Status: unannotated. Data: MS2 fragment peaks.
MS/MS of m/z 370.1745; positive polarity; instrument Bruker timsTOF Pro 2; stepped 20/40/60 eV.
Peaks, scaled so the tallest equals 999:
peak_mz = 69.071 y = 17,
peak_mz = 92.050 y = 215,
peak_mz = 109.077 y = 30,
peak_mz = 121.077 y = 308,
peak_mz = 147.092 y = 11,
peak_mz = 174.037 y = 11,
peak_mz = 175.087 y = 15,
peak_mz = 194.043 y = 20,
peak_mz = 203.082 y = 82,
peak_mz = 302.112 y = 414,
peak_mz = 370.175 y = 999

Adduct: [M+H]+
Neutral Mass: 369.1664
Precursor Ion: C18H23F3N3O2+
Fragments: 302.112 C13H15F3N3O2+, 203.082 C11H11N2O2+, 121.077 C7H9N2+
Formula: C18H22F3N3O2
Rdbe: 8
Groups: amide, lactam, pyridine, trifluoromethyl
Smiles: CC(C1CC1)N(CC(F)(F)F)C(=O)C1CC(=O)N(Cc2ccccn2)C1
Name: N-(1-cyclopropylethyl)-5-oxo-1-[(pyridin-2-yl)methyl]-N-(2,2,2-trifluoroethyl)pyrrolidine-3-carboxamide
